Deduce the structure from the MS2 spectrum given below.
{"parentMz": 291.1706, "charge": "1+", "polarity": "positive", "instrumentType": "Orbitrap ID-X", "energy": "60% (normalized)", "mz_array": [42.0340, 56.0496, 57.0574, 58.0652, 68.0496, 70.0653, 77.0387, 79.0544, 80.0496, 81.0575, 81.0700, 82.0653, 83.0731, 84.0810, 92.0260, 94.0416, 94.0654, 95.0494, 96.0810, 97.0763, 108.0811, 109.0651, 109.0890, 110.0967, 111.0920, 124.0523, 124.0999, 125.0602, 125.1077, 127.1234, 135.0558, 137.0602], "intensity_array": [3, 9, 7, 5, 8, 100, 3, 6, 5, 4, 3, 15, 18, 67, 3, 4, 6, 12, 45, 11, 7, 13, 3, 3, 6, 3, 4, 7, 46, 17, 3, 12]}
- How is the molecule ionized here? [M+H]+
- Molecule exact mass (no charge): 290.1630
- Precursor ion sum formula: C16H23N2O3+
- MS2 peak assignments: 125.1077 C7H13N2+, 96.0810 C6H10N+, 84.0810 C5H10N+, 83.0731 C5H9N+, 70.0653 C4H8N+
- Annotation, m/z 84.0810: C5H10N+
- Precursor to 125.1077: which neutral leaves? C9H10O3
- So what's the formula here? C16H22N2O3
- Top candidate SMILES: COc1ccc(OCC(=O)N2CCN3CCCC3C2)cc1
